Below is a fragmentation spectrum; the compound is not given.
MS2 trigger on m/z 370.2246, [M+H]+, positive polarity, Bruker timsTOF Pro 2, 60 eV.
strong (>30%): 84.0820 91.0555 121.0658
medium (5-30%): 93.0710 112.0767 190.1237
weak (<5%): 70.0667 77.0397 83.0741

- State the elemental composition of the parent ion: C20H28N5O2+
- Precursor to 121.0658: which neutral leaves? C12H19N5O
- Identify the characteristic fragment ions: 91.0555 = benzyl/tropylium, 77.0397 = phenyl, 70.0667 = pyrrolinium (proline/pyrrolidine immonium)
- Empirical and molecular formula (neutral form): C20H27N5O2
- Identify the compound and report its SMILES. c1(OCC(=O)N2CCCC2)ccccc1CNC1CCc2nc(C)nn2C1
